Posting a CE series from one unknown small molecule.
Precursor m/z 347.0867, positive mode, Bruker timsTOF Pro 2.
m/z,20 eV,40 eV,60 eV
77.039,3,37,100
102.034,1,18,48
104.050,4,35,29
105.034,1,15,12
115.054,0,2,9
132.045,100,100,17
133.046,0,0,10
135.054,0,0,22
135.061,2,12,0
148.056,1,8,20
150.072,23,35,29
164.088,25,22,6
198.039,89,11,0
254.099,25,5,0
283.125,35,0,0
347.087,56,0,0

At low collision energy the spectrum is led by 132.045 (C8H6NO+); at high energy, 77.039 (C6H5+) takes over.
Precursor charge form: [M+H]+. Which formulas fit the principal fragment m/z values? 198.039 C9H9FNOS+, 150.072 C9H9FN+, 148.056 C9H7FN+, 135.061 C9H8F+, 132.045 C8H6NO+, 104.050 C7H6N+, 102.034 C7H4N+, 77.039 C6H5+. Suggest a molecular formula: C17H15FN2O3S. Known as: 2-[(1,2-benzoxazol-3-yl)methanesulfonyl]-6-fluoro-1,2,3,4-tetrahydroisoquinoline. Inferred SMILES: Fc1ccc2c(c1)CCN(S(=O)(=O)Cc1noc3ccccc13)C2.
